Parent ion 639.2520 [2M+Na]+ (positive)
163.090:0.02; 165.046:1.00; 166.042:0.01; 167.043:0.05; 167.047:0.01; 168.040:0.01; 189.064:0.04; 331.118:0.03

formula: C14H20N4O2S
precursor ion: C28H40N8NaO4S2+
rdbe: 7
name: 1-(5-tert-butyl-1,2-oxazol-3-yl)-3-[2-(5-methyl-1,3-thiazol-2-yl)ethyl]urea
smiles: Cc1cnc(CCNC(=O)Nc2cc(C(C)(C)C)on2)s1
instrument: Bruker timsTOF Pro 2
collision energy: 60 eV
ccs: 271.3
